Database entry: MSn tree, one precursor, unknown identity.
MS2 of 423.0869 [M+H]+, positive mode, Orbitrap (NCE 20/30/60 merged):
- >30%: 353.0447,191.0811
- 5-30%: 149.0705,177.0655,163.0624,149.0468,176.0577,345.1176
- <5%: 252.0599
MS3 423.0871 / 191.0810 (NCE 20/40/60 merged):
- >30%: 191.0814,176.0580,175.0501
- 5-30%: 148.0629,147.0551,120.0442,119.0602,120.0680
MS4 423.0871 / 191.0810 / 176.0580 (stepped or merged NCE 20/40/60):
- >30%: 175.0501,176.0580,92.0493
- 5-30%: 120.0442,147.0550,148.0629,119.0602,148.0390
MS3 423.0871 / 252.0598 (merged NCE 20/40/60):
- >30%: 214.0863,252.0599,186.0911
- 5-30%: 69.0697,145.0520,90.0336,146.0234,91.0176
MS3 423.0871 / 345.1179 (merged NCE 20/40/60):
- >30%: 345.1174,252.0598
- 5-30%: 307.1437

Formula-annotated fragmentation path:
C20H21Cl2N2O4+, minus C10H10Cl2O2 gives C10H11N2O2+, minus CH3 gives C9H8N2O2+
formula	C20H20Cl2N2O4
smiles	CN1C(=O)C(C)(C)COc2cc(NC(=O)COc3ccc(Cl)cc3Cl)ccc21
